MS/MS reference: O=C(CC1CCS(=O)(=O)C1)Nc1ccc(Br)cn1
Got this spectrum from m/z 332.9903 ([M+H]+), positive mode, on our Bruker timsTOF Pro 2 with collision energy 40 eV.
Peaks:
Ion m/z	I(rel)	Annotation
238.981	22	C9H8BrN2O+
210.987	6	C8H8BrN2+
173.955	4
172.971	89	C5H6BrN2+
161.027	33	C6H9O3S+
155.945	16	C5H3BrN+
133.032	100	C5H9O2S+
97.012	3
94.053	6	C5H6N2+
67.056	5	C5H7+
